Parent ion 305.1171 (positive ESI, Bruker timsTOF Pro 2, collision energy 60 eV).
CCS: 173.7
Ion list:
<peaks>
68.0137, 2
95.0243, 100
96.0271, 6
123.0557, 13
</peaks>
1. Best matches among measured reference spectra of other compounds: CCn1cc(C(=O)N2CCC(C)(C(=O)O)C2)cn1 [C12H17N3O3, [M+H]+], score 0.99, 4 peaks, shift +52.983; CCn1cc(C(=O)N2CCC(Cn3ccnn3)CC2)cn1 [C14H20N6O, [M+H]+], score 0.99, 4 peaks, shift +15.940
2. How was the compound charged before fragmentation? [M+H]+
3. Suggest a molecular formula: C15H17ClN4O
4. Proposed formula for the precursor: C15H18ClN4O+
5. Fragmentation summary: 123.0557 C6H7N2O+, 95.0243 C4H3N2O+
6. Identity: N-[5-chloro-2-(cyclopropylamino)phenyl]-1-ethyl-1H-pyrazole-4-carboxamide
7. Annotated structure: CCn1cc(C(=O)Nc2cc(Cl)ccc2NC2CC2)cn1
